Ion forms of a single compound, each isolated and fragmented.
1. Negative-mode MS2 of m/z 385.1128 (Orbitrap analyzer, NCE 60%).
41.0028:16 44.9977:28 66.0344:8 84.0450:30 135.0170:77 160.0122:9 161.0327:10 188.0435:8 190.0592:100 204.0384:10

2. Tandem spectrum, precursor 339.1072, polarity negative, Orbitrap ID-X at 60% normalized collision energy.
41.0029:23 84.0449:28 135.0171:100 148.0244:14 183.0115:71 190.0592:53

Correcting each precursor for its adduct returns 340.1146 from 385.1128 as [M+HCOO]-; 340.1145 from 339.1072 as [M-H]-.
{"formula": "C15H15F3N4O2", "fragments": "from the [M+HCOO]- precursor, 190.0592 C7H7F3N3-; 161.0327 C6H4F3N2-; 135.0170 C4H2F3N2-; 84.0450 C4H6NO-; 41.0028 C2HO-", "smiles": "O=C(CCc1ccc(=O)[nH]c1)N1CCn2nc(C(F)(F)F)cc2C1"}
